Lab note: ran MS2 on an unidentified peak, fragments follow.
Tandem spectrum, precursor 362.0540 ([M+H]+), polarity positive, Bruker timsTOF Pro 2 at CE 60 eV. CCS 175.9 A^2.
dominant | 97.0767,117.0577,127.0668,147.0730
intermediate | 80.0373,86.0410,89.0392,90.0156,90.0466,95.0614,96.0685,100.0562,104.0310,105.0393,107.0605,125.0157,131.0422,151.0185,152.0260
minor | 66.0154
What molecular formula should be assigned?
C14H14ClF2N3O2S
Compound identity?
4-chloro-2-{[4-(difluoromethyl)-1,3-dimethyl-1H-pyrazol-5-yl]sulfonyl}-2,3-dihydro-1H-isoindole
SMILES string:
Cc1nn(C)c(S(=O)(=O)N2Cc3cccc(Cl)c3C2)c1C(F)F
